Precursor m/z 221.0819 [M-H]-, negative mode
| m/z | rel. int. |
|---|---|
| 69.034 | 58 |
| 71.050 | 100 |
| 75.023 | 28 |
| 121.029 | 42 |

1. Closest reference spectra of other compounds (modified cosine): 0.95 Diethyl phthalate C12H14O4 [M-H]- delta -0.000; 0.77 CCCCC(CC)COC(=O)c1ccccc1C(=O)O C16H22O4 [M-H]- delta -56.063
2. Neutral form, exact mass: 222.0892
3. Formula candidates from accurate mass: C12H14O4 (-0.1 ppm), C10H16F2OS (+0.8 ppm), C7H15ClN4O2 (+3.7 ppm), C6H15N4O3P (+4.5 ppm)
4. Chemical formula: C12H14O4
5. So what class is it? Benzenoids > Benzene and substituted derivatives
6. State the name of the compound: Monobutyl phthalate
7. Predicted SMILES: c1(C(=O)O)ccccc1C(=O)OCCCC
8. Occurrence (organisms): Oecophylla smaragdina
9. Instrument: Orbitrap ID-X
10. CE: NCE 60%
